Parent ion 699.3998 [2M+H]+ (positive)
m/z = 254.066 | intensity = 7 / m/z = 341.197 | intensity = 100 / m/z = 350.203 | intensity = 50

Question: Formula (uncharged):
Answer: C16H26F3N3O2
Question: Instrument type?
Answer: Bruker timsTOF Pro 2
Question: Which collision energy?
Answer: 40 eV
Question: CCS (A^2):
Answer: 246.6
